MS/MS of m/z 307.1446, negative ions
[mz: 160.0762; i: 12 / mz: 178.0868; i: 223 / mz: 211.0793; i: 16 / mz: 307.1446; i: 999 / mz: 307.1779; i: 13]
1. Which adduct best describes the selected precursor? [M-H]-
2. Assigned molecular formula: C19H20N2O2
3. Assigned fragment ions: 178.0868 C10H12NO2-
4. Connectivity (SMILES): N(C)(Cc1cccc(O)c1)C(=O)CCc1c[nH]c2ccccc12
5. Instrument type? Orbitrap ID-X
6. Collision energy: NCE 20
